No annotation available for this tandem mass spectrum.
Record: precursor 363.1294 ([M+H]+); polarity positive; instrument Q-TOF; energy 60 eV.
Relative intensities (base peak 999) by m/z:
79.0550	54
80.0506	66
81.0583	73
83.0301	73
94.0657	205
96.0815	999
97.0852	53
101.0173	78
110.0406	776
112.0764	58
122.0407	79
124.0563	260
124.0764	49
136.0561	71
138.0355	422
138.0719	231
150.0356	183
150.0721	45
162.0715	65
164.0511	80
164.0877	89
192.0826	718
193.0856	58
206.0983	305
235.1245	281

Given [M+H]+, one obtains M = 363.1294 - 1.0073 = 362.1221 Da.
Taking C17H19FN4O2S from the 106 candidates at 10 ppm (+2.3 ppm error, RDBE 10).
Diagnostic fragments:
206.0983 C12H13FNO+, loss of C5H7N3OS
192.0826 C11H11FNO+, loss of C6H9N3OS
138.0355 C7H5FNO+, loss of C10H15N3OS
110.0406 C6H5FN+, loss of C11H15N3O2S
96.0815 C6H10N+, loss of C11H10FN3O2S
Thus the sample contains N-(4-fluorophenyl)-1-{[(1,3-thiazol-2-yl)carbamoyl]methyl}piperidine-4-carboxamide (C17H19FN4O2S), drawn as O=C(CN1CCC(C(=O)Nc2ccc(F)cc2)CC1)Nc1nccs1.
